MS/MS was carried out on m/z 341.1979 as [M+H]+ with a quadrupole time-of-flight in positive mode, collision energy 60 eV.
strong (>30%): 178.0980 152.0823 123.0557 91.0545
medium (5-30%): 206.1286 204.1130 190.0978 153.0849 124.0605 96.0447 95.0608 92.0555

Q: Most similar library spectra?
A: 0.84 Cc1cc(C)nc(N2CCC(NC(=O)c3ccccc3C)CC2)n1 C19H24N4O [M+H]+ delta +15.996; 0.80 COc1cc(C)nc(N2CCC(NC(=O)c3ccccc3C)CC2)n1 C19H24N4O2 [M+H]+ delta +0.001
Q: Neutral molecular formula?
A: C19H24N4O2
Q: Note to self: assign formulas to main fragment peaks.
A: 206.1286 C11H16N3O+; 190.0978 C10H12N3O+; 178.0980 C9H12N3O+; 152.0823 C7H10N3O+; 123.0557 C6H7N2O+; 96.0447 C5H6NO+; 95.0608 C5H7N2+; 91.0545 C7H7+
Q: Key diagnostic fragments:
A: 91.0545 = benzyl/tropylium
Q: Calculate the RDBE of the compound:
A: 10
Q: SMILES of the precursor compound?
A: COc1cc(C)nc(N2CCC(C(=O)NCc3ccccc3)CC2)n1
